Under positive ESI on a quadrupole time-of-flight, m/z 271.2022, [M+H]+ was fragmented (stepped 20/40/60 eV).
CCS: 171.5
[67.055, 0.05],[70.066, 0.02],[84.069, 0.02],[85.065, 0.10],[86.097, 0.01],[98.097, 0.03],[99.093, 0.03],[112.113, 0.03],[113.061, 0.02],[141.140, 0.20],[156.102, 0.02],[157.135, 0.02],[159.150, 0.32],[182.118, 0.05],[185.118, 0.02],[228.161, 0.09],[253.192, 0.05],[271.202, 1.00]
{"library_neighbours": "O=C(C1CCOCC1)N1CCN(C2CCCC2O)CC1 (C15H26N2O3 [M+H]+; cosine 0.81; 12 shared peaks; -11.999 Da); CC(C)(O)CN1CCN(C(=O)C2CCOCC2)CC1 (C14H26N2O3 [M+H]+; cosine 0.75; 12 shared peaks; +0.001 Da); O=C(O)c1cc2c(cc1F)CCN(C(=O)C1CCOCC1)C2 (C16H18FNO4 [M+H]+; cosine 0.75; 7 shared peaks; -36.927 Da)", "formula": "C14H26N2O3", "smiles": "CCC(O)CN1CCN(C(=O)C2CCOCC2)CC1"}
